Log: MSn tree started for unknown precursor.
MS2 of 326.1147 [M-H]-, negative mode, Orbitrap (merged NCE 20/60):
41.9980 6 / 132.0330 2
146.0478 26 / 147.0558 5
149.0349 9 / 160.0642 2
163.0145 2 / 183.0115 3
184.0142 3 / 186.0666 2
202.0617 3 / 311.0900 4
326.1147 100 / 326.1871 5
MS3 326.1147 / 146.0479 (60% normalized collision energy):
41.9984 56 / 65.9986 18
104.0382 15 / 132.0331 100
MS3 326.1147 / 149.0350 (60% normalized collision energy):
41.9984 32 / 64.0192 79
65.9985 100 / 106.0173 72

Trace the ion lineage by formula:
C17H16N3O4-, minus C9H10NO3 gives C8H6N2O-
1. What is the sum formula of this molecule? C17H17N3O4
2. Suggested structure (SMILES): Cn1c(=O)[nH]c2ccc(C(=O)N3CCOC(c4ccco4)C3)cc21
3. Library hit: 6-[2-(furan-2-yl)morpholine-4-carbonyl]-1-methyl-2,3-dihydro-1H-1,3-benzodiazol-2-one
